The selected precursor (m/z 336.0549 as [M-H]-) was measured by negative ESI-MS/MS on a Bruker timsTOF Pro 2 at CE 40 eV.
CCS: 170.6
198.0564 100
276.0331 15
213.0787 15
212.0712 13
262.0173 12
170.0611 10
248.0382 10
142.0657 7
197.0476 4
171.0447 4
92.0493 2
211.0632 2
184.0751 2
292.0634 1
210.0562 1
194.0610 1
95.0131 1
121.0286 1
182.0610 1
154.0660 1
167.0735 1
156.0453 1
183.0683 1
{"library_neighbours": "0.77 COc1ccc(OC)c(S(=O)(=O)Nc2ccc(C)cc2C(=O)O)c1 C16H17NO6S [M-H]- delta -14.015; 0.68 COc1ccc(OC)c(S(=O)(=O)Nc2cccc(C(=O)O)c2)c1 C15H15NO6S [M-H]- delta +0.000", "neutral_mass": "337.0620", "candidate_formulas": "C10H14Cl2FN7O (+0.3 ppm), C15H15NO6S (+0.5 ppm), C13H15ClF3N3S (-1.6 ppm), C9H13F5N3O3P (+2.1 ppm); 91 CHNOPSFCl formulas within 10 ppm", "formula": "C15H15NO6S", "fragments": "276.0331 C13H10NO4S-; 262.0173 C12H8NO4S-; 248.0382 C12H10NO3S-", "rdbe": "9", "smiles": "COc1ccc(S(=O)(=O)Nc2ccccc2C(=O)O)cc1OC", "name": "2-(3,4-dimethoxybenzenesulfonamido)benzoic acid"}
